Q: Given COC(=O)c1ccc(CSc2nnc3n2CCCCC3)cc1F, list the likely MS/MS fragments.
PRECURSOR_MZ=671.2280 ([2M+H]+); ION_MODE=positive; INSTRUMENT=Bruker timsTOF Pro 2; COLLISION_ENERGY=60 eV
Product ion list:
Mass  Intensity  Ion
336.1179  100  C16H19FN3O2S+
304.0917  34  C15H15FN3OS+
139.0559  12  C8H8FO+
276.0963  2  C14H15FN3S+
CCS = 243.8
